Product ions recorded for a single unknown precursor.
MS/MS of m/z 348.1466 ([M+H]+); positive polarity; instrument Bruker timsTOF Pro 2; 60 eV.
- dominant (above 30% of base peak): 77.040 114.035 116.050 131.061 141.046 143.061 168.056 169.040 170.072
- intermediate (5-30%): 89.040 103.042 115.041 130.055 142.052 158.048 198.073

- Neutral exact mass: 347.1382
- Propose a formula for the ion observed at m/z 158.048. C7H4N5+
- Key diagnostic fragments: 77.040 = phenyl
- Which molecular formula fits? C19H17N5O2
- functional_groups: benzene ring; pyrimidine
- Best-matching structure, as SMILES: O=c1c2nnn(-c3ccccc3)c2ncn1CCCOc1ccccc1
